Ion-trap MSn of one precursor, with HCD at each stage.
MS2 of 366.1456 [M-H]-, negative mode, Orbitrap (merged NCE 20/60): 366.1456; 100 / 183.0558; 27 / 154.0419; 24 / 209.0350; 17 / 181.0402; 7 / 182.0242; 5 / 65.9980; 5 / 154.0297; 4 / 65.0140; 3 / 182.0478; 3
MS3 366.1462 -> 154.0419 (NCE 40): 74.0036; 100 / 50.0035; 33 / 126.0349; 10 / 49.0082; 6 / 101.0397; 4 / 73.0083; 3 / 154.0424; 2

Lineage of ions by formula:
C20H20N3O4- -(C11H16O4)-> C9H4N3-
- So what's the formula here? C20H21N3O4
- Predicted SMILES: O=C(c1cn[nH]c1-c1cc2ccccc2o1)N1CCOC2(CCCOC2)C1
